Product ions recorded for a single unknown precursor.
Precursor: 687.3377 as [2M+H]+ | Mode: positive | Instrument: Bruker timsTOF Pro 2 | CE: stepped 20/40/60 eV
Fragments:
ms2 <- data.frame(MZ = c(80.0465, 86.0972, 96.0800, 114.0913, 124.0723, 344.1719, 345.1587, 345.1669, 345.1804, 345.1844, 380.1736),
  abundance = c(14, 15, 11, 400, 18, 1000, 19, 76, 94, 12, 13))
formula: C17H21N5O3
smiles: CC1CN(C)CC(c2nc(-c3cccc(N4CCNC4=O)c3)no2)O1
